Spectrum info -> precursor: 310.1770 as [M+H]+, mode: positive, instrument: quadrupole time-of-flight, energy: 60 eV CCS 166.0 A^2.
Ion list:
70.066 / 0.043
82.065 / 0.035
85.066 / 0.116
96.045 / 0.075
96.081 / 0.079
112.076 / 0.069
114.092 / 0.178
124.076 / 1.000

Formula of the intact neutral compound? C15H23N3O4. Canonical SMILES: C1CCCN(CC(=O)NCc2oc(CC)nc2C)C(=O)C1O.
